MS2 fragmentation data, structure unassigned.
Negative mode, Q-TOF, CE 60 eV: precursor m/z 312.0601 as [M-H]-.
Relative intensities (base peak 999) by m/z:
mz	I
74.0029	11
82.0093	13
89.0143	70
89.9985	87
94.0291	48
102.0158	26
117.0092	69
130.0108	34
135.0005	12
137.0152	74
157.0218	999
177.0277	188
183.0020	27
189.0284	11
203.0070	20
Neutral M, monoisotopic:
313.0674
Any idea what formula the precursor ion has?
C13H9F3N3O3-
To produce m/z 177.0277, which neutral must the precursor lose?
C7H5NO2
Determine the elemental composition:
C13H10F3N3O3
List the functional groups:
amide; pyridine; trifluoromethyl
Common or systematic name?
2-(2-oxo-1,2-dihydropyridin-1-yl)-N-[2-oxo-5-(trifluoromethyl)-1,2-dihydropyridin-3-yl]acetamide
Elucidated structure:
O=C(Cn1ccccc1=O)Nc1cc(C(F)(F)F)c[nH]c1=O
